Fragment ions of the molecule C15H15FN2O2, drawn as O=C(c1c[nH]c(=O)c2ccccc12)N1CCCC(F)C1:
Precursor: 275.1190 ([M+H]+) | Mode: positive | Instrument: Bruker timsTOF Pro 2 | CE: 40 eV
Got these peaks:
LARGE [> 30 %]	172.0403 [C10H6NO2+] / 144.0451
MEDIUM [5–30 %]	89.0399 / 275.1190 [C15H16FN2O2+] / 255.1138 [C15H15N2O2+] / 130.0669 [C6H9FNO+] / 201.0667 [C11H9N2O2+] / 84.0819 [C5H10N+]
CCS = 161.6
